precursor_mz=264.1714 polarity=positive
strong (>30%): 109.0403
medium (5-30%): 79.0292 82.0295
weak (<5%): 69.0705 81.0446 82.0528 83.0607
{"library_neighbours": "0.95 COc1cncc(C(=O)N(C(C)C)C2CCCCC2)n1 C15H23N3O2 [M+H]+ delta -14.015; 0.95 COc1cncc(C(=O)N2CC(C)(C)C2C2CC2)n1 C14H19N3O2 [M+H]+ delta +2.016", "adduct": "[M+H]+", "neutral_mass": "263.1634", "candidate_formulas": "C7H21N9S (+0.2 ppm), C11H22FN3O3 (-1.5 ppm), C14H21N3O2 (+2.8 ppm); 8 CHNOPSFCl formulas within 10 ppm", "formula": "C14H21N3O2", "smiles": "COc1cncc(C(=O)NC2C(C)CCCC2C)n1", "name": "N-(2,6-dimethylcyclohexyl)-6-methoxypyrazine-2-carboxamide", "instrument": "Bruker timsTOF Pro 2", "collision_energy": "60 eV", "ccs": "162.9"}
